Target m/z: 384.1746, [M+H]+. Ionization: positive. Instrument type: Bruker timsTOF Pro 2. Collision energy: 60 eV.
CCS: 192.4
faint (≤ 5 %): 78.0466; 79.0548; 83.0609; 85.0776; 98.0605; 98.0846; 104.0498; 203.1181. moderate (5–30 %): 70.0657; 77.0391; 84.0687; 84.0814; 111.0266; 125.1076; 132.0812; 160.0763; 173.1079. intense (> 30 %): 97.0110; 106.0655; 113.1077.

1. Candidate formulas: C29H21N (-0.2 ppm), C21H25N3O2S (+1.5 ppm), C20H30ClNO2S (-3.3 ppm), C17H25N3O7 (-5.0 ppm), C23H26ClNO2 (+5.5 ppm); 80 CHNOPSFCl formulas within 10 ppm
2. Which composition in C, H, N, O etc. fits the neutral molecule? C21H25N3O2S
3. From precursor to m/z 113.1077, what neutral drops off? C15H13NO2S
4. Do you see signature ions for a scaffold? 77.0391 = phenyl; 70.0657 = pyrrolinium (proline/pyrrolidine immonium)
5. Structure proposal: O=C(CCc1ccsc1)N1CCN(C2CCN(c3ccccc3)C2=O)CC1
